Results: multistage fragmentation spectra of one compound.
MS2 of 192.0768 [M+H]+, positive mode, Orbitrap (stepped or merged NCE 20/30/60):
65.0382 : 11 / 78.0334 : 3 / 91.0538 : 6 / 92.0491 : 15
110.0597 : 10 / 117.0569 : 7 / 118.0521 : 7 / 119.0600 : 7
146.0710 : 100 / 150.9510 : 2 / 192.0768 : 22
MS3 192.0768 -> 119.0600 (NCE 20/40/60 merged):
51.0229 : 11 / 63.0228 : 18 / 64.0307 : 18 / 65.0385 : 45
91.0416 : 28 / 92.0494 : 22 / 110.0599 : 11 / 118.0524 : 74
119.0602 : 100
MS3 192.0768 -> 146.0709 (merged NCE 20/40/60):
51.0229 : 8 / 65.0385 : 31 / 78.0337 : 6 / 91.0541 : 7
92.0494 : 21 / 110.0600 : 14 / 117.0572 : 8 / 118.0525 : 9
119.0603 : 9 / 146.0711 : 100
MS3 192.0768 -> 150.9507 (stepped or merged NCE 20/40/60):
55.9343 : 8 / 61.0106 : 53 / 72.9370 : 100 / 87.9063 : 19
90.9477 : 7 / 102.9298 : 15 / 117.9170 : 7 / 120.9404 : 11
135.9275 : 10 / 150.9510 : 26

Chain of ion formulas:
C9H10N3O2+ -(CH2O2)-> C8H8N3+
Formula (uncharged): C9H9N3O2
Proposed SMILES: n1c(C)c2cccnc2n1CC(=O)O
